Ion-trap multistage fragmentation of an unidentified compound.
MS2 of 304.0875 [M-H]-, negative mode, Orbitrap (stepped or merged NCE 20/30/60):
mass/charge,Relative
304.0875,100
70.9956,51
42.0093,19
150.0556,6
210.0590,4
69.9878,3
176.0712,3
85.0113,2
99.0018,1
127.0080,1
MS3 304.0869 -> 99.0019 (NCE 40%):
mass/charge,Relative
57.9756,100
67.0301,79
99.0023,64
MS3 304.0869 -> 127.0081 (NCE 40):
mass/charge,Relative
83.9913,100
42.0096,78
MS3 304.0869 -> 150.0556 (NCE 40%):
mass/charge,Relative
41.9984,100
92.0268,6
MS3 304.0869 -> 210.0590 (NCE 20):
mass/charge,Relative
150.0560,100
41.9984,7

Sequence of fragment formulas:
C13H14N5O2S- -(C10H11NO2)-> C3H3N4S-
C13H14N5O2S- -(C5H6N4S)-> C8H8NO2-
C13H14N5O2S- -(C3H2N4)-> C10H12NO2S-
State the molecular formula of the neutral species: C13H15N5O2S
Annotated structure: COc1ccc(C(=O)N2CCSCC2c2nn[nH]n2)cc1
Identity: 4-(4-methoxybenzoyl)-3-(1H-1,2,3,4-tetrazol-5-yl)thiomorpholine
